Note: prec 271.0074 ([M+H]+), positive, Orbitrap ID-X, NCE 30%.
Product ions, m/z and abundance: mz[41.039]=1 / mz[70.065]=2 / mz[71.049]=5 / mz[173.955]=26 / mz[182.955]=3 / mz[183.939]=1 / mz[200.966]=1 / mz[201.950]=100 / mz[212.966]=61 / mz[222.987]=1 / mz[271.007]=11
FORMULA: C10H11BrN2O2
SMILES: O=C(c1ccc(Br)cn1)N1CC(CO)C1
